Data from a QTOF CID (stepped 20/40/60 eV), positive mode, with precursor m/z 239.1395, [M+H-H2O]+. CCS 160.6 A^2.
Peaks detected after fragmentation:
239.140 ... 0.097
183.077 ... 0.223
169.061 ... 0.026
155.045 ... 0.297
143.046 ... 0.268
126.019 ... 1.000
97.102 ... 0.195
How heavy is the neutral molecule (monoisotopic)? 256.1423. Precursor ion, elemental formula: C12H19N2O3+. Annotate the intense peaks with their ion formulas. 155.045 C6H7N2O3+; 143.046 C5H7N2O3+; 126.019 C5H4NO3+. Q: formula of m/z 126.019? C5H4NO3+. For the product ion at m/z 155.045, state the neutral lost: C6H12. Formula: C12H20N2O4. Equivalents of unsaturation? 4. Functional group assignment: amide; alcohol; methoxy. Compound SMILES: COc1cc(C(=O)NCC(O)CC(C)(C)C)on1.
